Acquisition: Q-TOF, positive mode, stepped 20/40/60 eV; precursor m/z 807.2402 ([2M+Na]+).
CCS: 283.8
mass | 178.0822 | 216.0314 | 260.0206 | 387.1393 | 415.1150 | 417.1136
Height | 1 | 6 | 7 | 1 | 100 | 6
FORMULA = C18H21ClN4O4
GROUPS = carboxylic acid; amide; benzene ring; aryl chloride
SMILES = Cc1nc(C(=O)N(CCC(=O)O)C2CCOCC2)nn1-c1ccc(Cl)cc1
